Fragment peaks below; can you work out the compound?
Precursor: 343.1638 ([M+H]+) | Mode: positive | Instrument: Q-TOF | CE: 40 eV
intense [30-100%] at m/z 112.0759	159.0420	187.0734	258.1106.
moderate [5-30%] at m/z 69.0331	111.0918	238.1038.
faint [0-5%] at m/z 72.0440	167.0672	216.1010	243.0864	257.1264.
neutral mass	342.1555
fragments	258.1106 C13H15F3NO+; 238.1038 C13H14F2NO+; 187.0734 C10H10F3+; 112.0759 C6H10NO+; 111.0918 C6H11N2+; 69.0331 C4H5O+
formula	C17H21F3N2O2
rdbe	7
groups	amide; benzene ring; trifluoromethyl
smiles	CC(C)(C(=O)NCCNC(=O)C1CC1)c1cccc(C(F)(F)F)c1
